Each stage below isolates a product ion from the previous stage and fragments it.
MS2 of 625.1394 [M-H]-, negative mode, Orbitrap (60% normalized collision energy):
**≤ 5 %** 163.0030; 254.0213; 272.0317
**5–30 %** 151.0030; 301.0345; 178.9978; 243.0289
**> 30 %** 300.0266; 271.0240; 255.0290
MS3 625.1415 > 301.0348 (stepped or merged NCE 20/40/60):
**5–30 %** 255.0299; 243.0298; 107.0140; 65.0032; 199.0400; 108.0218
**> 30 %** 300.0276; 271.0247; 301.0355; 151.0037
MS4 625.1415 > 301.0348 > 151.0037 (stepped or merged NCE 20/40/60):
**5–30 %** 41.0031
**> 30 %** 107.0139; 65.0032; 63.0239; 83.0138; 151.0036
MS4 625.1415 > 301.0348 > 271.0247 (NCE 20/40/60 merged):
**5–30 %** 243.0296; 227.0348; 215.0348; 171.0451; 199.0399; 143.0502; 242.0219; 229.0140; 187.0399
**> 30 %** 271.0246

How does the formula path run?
C27H29O17- -(C12H20O10)-> C15H9O7- -(CH2O)-> C14H7O6-
{"formula": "C27H30O17", "class": "Phenylpropanoids and polyketides / Flavonoids", "np_class": "Shikimates and Phenylpropanoids > Flavonoids", "name": "Quercetin 3-gentiobioside", "smiles": "O=c1c(OC2OC(COC3OC(CO)C(O)C(O)C3O)C(O)C(O)C2O)c(-c2ccc(O)c(O)c2)oc2cc(O)cc(O)c12"}
